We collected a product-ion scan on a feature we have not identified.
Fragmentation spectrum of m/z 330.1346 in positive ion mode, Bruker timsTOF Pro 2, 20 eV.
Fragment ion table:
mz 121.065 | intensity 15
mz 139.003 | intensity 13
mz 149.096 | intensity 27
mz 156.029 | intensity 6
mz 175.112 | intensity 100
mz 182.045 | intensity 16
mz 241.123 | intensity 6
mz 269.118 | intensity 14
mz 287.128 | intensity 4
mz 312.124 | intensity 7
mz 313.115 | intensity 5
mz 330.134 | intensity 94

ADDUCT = [M+H]+
NEUTRAL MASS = 329.1263
FRAGMENTS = 182.045 C8H8NO4+; 175.112 C12H15O+; 149.096 C10H13O+
FORMULA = C18H19NO5
RDBE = 10
SMILES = COc1ccc2c(c1)CC(C)N(C(=O)c1ccc(C(=O)O)o1)C2C
